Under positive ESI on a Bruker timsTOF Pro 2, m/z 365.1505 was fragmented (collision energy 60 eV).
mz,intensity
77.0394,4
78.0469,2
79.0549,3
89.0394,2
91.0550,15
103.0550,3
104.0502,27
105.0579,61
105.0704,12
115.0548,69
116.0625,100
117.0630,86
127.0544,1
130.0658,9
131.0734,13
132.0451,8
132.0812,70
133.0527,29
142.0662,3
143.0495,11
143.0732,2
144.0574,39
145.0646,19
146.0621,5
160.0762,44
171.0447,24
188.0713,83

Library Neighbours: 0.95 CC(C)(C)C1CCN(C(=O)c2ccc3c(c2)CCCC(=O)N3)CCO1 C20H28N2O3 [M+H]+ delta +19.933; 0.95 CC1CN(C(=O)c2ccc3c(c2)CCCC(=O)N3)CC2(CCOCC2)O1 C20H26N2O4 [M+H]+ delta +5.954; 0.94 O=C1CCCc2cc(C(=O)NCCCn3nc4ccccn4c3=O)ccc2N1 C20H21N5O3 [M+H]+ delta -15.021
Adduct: [M+H]+
Formula: C21H20N2O4
Precursor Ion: C21H21N2O4+
Diagnostic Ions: 91.0550 = benzyl/tropylium
Smiles: O=C1CCCc2cc(C(=O)N3CCc4ccccc4C3C(=O)O)ccc2N1
